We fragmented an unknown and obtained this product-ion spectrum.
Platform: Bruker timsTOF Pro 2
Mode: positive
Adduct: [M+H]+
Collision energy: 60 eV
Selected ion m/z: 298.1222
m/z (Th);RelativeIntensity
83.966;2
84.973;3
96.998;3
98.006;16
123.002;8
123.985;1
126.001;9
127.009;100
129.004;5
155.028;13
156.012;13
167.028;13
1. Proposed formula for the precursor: C13H20N3O3S+
2. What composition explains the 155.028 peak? C6H7N2OS+
3. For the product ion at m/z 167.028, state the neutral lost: C6H13NO2
4. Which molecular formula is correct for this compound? C13H19N3O3S
5. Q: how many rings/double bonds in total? 6
6. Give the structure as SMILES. COCc1nc(C(=O)N2CCNC(=O)C2C(C)C)cs1
7. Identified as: 4-[2-(methoxymethyl)-1,3-thiazole-4-carbonyl]-3-(propan-2-yl)piperazin-2-one
